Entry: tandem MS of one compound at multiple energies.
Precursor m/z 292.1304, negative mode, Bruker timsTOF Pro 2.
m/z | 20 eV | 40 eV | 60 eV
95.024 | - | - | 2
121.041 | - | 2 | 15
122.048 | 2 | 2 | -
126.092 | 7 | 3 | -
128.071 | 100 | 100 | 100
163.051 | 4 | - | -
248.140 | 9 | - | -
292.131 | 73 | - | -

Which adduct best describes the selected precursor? [M-H]-. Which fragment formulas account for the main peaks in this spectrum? 128.071 C6H10NO2-; 121.041 C6H5N2O-. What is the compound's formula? C14H19N3O4. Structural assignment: O=C(O)C1CCCCN1C(=O)CCc1nc(C2CC2)no1. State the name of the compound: (2R)-1-[3-(3-cyclopropyl-1,2,4-oxadiazol-5-yl)propanoyl]piperidine-2-carboxylic acid.
